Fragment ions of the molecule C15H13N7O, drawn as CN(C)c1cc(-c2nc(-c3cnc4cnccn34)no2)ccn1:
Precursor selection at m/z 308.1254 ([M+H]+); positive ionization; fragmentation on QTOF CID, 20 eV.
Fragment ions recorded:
w 0-5%:
94.066 / 107.061
m 5-30%:
121.077 / 161.046
s 30-100%:
122.085 / 149.072 / 308.126
CCS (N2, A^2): 179.8
